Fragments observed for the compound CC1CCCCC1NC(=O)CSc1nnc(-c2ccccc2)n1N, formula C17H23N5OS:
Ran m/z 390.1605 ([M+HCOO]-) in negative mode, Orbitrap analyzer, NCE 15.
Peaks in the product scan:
44.998/14
255.160/5
344.154/100 <C17H22N5OS->
